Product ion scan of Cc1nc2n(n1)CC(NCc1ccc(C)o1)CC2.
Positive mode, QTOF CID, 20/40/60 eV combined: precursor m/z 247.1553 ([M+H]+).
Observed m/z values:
> peak_mz: 95.049, int: 100
> peak_mz: 110.071, int: 9
> peak_mz: 136.088, int: 7
> peak_mz: 153.114, int: 16
> peak_mz: 247.156, int: 44
CCS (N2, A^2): 158.1
